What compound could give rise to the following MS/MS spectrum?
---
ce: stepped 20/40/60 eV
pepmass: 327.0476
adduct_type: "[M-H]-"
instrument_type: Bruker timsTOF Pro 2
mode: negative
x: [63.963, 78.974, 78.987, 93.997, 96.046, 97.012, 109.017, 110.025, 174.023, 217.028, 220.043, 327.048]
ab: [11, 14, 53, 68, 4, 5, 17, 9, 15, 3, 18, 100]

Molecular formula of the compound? C13H16N2O4S2
Translate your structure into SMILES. Cc1ccc(CNC(=O)c2ccc(CNS(C)(=O)=O)o2)s1
